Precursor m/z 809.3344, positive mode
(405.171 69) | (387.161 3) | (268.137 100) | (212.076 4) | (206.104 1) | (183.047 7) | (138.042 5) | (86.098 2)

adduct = [2M+H]+
formula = C18H24N6O3S
smiles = CC(C)CC(NS(=O)(=O)c1ccc(C(C)C)cc1)c1nc(-c2nnc[nH]2)no1
instrument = Bruker timsTOF Pro 2
collision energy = 40 eV
ccs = 286.0
